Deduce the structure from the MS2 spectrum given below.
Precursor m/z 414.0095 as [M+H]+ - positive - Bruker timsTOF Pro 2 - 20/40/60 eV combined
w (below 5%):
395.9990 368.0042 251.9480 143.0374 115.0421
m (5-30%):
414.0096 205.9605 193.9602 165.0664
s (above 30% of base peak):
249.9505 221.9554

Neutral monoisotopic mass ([M+H]+): 414.0095 - 1.0073 = 413.0022 Da
Allowing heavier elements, C18H12BrN3O4 fits at +2.7 ppm (RDBE 14).
Assign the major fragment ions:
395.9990 C18H11BrN3O3+, loss of water (H2O)
368.0042 C17H11BrN3O2+, loss of CH2O2
249.9505 C10H5BrNO2+, loss of C8H8N2O2
221.9554 C9H5BrNO+, loss of C9H8N2O3
205.9605 C9H5BrN+, loss of C9H8N2O4
193.9602 C8H5BrN+, loss of C10H8N2O4
165.0664 C8H9N2O2+, loss of C10H4BrNO2
143.0374 C9H5NO+, loss of C9H8BrN2O3
115.0421 C8H5N+, loss of C10H8BrN2O4
Likely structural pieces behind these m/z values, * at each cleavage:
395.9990 *c1cnc2c(Br)cccc2c1C(=O)Nc1ccc2c(c1)oc(=O)n2C
249.9505 *C(=O)c1c(O)cnc2c(Br)cccc12
221.9554 *c1c(O)cnc2c(Br)cccc12
205.9605 *c1cnc2c(Br)cccc2c1*
The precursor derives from 8-bromo-3-hydroxy-N-(3-methyl-2-oxo-2,3-dihydro-1,3-benzoxazol-6-yl)quinoline-4-carboxamide (C18H12BrN3O4), SMILES Cn1c(=O)oc2cc(NC(=O)c3c(O)cnc4c(Br)cccc34)ccc21.
